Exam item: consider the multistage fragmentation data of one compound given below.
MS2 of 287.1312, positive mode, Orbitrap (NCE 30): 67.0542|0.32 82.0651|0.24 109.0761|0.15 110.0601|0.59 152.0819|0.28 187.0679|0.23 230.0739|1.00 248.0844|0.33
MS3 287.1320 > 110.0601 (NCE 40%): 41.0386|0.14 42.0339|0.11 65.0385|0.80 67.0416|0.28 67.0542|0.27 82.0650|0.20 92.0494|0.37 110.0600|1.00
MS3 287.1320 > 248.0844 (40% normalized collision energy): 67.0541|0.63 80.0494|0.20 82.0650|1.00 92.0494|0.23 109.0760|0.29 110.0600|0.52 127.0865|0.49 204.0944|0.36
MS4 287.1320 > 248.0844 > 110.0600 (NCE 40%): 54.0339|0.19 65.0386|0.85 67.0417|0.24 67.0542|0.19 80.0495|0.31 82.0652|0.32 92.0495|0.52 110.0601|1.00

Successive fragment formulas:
C12H17F2N4O2+ -(C6H9F2N3O)-> C6H8NO+
C12H17F2N4O2+ -(FH6N)-> C12H11FN3O2+ -(C6H3FN2O)-> C6H8NO+
Question: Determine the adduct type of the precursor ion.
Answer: [M+H]+
Question: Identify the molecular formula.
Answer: C12H16F2N4O2
Question: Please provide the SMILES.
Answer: n1c(C2CCN(C(=O)NC3CC3)CC2)noc1C(F)F
